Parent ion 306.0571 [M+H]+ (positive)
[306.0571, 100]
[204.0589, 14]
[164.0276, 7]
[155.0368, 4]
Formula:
C13H12ClN5S
Which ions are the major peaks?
204.0589 C10H10N3S+, 164.0276 C7H6N3S+, 155.0368 C7H8ClN2+
Annotated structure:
c1c(Cl)cnn1CC1CN(c2ncnc3ccsc23)C1
MS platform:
Orbitrap ID-X
CE:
20% (normalized)
